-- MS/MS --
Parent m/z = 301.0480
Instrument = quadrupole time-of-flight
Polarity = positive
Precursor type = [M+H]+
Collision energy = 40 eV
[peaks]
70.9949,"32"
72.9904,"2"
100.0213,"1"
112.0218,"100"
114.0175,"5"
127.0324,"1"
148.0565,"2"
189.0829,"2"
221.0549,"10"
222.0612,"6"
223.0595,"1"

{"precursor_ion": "C12H14FN2O2S2+", "formula": "C12H13FN2O2S2", "smiles": "Cc1nc(CN(c2ccc(F)cc2)S(C)(=O)=O)cs1"}
